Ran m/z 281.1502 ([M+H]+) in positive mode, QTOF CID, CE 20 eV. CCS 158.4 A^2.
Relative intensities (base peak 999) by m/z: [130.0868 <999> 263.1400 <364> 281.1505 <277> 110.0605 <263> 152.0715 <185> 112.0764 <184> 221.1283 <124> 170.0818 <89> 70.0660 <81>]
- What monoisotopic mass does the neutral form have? 280.1423
- The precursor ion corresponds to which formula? C14H21N2O4+
- Dominant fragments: 263.1400 C14H19N2O3+; 152.0715 C8H10NO2+; 130.0868 C6H12NO2+; 112.0764 C6H10NO+; 110.0605 C6H8NO+
- What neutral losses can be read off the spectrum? H2O (water) to 263.1400
- So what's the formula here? C14H20N2O4
- double_bond_equivalents: 6
- 2D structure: Cc1noc(C)c1CCC(=O)N(CCC(=O)O)C1CC1
- What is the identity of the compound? 3-[N-cyclopropyl-3-(3,5-dimethyl-1,2-oxazol-4-yl)propanamido]propanoic acid
